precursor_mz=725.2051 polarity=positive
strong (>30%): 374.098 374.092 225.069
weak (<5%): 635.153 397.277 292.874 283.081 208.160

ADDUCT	[2M+Na]+
FORMULA	C16H21N3O2S2
GROUPS	amide, tertiary amine, thioether, benzene ring, morpholine, thiazole
SMILES	O=C(CSCc1nc2ccccc2s1)NCCN1CCOCC1
INSTRUMENT	Bruker timsTOF Pro 2
COLLISION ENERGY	60 eV
CCS	264.0
